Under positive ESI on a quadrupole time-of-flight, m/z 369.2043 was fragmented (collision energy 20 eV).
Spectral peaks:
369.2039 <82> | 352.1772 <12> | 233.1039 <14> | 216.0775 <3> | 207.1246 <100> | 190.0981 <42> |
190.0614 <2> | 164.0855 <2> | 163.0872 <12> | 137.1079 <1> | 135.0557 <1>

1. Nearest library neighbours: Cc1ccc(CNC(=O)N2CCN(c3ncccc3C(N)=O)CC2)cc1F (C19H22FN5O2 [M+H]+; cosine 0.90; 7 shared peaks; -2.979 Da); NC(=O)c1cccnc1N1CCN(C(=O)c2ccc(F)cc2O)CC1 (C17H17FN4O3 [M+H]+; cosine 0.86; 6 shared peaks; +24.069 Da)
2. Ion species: [M+H]+
3. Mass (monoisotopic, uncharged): 368.1961
4. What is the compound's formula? C19H24N6O2
5. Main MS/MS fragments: 352.1772 C19H22N5O2+, 233.1039 C11H13N4O2+, 216.0775 C11H10N3O2+, 207.1246 C10H15N4O+, 190.0981 C10H12N3O+, 163.0872 C9H11N2O+
6. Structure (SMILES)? c1cc(CNC(=O)N2CCN(c3ncccc3C(N)=O)CC2)c(CC)cn1
7. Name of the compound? 4-(3-carbamoylpyridin-2-yl)-N-[(3-ethylpyridin-4-yl)methyl]piperazine-1-carboxamide
